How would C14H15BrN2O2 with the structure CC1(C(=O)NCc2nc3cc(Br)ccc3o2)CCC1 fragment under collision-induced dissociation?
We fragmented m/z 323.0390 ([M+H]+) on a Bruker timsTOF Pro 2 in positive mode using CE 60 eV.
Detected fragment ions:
+++ [> 30 %]:
69.071 [C5H9+],103.042 [C7H5N+],209.956 [C8H5BrNO+]
++ [5–30 %]:
67.055 [C5H7+],76.032,102.034 [C7H4N+],181.961 [C7H5BrN+]
+ [≤ 5 %]:
119.036 [C7H5NO+],131.038 [C8H5NO+]
